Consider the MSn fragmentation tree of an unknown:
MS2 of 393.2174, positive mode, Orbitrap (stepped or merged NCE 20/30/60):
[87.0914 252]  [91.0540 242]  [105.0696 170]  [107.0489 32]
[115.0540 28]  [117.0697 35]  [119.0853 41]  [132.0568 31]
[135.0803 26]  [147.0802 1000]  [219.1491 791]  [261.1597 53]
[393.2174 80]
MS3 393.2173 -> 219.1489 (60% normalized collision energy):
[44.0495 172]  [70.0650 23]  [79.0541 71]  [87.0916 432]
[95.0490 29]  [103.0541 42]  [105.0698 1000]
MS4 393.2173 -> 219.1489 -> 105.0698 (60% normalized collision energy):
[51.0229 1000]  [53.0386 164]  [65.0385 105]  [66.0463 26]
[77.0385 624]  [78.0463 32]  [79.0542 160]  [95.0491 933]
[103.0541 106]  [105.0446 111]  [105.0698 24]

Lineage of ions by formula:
C24H29N2O3+ -(C11H10O2)-> C13H19N2O+ -(C5H10N2O)-> C8H9+
1. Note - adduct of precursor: [M+H]+
2. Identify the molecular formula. C24H28N2O3
3. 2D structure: COc1cccc2c1C(C(=O)N1CCN(C(=O)Cc3ccccc3C)CC1)CC2
